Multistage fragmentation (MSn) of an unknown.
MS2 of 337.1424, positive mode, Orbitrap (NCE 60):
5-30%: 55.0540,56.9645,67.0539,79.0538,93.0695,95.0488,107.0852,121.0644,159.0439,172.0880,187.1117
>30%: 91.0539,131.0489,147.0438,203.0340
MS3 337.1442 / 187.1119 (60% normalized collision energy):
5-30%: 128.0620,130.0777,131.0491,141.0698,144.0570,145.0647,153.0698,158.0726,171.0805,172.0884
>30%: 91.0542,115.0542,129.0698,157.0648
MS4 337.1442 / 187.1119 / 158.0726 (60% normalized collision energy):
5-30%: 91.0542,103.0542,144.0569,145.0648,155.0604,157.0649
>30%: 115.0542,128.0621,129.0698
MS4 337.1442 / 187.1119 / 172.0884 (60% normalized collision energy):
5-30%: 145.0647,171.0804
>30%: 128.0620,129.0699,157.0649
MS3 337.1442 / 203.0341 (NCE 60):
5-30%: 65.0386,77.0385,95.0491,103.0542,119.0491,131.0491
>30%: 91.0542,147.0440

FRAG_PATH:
C21H21O4+, minus C10H14 gives C11H7O4+
- What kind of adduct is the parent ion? [M+H-H2O]+
- Candidate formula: C21H22O5
- Chemical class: Lipids and lipid-like molecules > Prenol lipids > Terpene lactones
- Natural-product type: Shikimates and Phenylpropanoids > Coumarins
- What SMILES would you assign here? CC(C)=CC(O)CC(C)=CCOc1c2ccoc2cc2oc(=O)ccc12
- Assigned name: Notopterol
